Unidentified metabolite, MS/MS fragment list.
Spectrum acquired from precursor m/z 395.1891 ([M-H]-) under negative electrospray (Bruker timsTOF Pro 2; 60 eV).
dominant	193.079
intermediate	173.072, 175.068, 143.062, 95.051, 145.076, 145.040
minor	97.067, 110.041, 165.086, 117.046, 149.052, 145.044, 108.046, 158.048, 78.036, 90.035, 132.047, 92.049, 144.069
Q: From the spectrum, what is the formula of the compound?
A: C22H25FN4O2
Q: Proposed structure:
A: O=C(Nc1ccc(F)c(N2CCCC2=O)c1)C1CCCCN1Cc1cccnc1
